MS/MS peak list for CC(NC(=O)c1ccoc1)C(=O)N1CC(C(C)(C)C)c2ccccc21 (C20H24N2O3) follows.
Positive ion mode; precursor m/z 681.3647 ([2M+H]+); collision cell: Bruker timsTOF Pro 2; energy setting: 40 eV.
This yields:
138.0547, 0.09 = C7H8NO2+
166.0493, 0.10 = C8H8NO3+
176.1440, 1.00 = C12H18N+
177.1395, 0.02
341.1867, 0.17 = C20H25N2O3+
CCS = 248.9
